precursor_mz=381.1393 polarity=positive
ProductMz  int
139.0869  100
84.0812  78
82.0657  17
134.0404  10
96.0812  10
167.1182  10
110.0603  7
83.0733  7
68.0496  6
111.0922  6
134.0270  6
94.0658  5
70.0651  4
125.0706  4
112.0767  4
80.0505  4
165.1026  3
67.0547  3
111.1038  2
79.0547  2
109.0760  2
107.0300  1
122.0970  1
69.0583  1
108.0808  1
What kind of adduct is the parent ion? [M+H]+
Formulas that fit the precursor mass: C17H21FN4O3S (+0.5 ppm), C16H28O6S2 (-1.9 ppm), C12H28Cl2FN4O2P (+2.4 ppm), C11H21ClF4N6O2 (-8.0 ppm); 132 CHNOPSFCl formulas within 10 ppm
Which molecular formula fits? C17H21FN4O3S
Write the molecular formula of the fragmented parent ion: C17H22FN4O3S+
Sum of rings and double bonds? 9
Annotation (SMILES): N#Cc1ccc(CNC(=O)N2CCCC(N3CCCS3(=O)=O)C2)cc1F
Instrument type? Bruker timsTOF Pro 2
Collision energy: 60 eV
Collision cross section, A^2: 186.7
